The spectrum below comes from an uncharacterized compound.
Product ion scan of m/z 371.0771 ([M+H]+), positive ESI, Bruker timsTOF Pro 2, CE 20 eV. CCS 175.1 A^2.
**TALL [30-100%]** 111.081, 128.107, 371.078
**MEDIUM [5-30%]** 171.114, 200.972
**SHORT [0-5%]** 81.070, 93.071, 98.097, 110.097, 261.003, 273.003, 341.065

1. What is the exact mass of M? 370.0692
2. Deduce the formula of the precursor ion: C16H21BrFN2O2+
3. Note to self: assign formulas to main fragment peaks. 200.972 C8H7BrF+; 171.114 C8H15N2O2+; 128.107 C7H14NO+; 111.081 C7H11O+; 110.097 C7H12N+
4. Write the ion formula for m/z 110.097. C7H12N+
5. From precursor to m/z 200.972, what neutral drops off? C8H14N2O2
6. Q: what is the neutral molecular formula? C16H20BrFN2O2
7. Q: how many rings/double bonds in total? 7
8. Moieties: urea; benzene ring; aryl fluoride; aryl bromide
9. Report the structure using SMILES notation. CC(NC(=O)NC1CC12CCOCC2)c1ccc(Br)cc1F
